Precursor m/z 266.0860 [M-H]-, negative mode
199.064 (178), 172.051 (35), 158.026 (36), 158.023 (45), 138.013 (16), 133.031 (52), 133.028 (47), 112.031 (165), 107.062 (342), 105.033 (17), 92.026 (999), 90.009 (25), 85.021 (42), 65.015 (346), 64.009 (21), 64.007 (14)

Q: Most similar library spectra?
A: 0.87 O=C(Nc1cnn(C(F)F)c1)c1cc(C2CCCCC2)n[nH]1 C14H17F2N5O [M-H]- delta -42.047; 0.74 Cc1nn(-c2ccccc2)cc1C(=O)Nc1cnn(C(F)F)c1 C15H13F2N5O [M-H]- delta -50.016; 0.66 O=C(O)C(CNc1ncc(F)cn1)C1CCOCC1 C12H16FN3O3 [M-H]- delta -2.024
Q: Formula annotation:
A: C11H11F2N5O
Q: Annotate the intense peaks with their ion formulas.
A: 158.023 C7H2N4O-; 133.028 C6H3N3O-; 112.031 C4H3FN3-
Q: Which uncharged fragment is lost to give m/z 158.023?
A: C4H8F2N
Q: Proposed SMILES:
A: n1[nH]c(C2CC2)cc1C(=O)Nc1cnn(C(F)F)c1
Q: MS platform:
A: Bruker timsTOF Pro 2
Q: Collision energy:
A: 40 eV
Q: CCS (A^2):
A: 160.3
